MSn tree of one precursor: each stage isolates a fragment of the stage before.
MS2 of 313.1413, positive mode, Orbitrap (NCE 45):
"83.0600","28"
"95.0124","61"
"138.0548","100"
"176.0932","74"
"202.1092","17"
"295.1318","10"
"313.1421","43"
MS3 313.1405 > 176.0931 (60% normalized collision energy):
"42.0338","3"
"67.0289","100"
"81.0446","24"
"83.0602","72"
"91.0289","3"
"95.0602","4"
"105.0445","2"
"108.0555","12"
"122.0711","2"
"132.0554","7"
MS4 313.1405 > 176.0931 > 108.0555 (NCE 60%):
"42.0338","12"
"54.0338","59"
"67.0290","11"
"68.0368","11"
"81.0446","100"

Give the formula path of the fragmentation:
C15H17N6O2+ -(C7H7NO2)-> C8H10N5+ -(C3H4N2)-> C5H6N3+
Precursor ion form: [M+H]+. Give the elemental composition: C15H16N6O2. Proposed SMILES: Cc1nccn1-c1cc(NCCNC(=O)c2ccco2)ncn1.
